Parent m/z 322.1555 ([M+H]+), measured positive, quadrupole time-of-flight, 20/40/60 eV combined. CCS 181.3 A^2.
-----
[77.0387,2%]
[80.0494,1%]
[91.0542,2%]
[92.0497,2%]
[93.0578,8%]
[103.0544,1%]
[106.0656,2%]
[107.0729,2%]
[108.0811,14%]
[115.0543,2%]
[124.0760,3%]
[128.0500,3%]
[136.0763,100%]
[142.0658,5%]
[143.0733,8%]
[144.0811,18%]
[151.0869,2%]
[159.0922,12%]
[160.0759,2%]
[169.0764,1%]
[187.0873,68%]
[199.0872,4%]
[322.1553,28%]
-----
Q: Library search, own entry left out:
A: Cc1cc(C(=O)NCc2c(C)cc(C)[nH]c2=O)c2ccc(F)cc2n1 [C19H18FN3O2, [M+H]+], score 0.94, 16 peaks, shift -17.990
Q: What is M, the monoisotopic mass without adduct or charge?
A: 321.1477
Q: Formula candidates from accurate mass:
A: C12H24F4NO2P (+0.5 ppm), C19H19N3O2 (+1.5 ppm), C8H22ClF2N7O2 (-2.9 ppm), C13H24ClN3O4 (+8.4 ppm); 34 CHNOPSFCl formulas within 10 ppm
Q: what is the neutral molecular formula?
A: C19H19N3O2
Q: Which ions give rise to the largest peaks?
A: 187.0873 C11H11N2O+, 159.0922 C10H11N2+, 144.0811 C10H10N+, 143.0733 C10H9N+, 142.0658 C10H8N+, 136.0763 C8H10NO+, 108.0811 C7H10N+, 93.0578 C6H7N+
Q: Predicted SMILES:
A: Cc1cc(C(=O)NCc2c(C)cc(C)[nH]c2=O)c2ccccc2n1
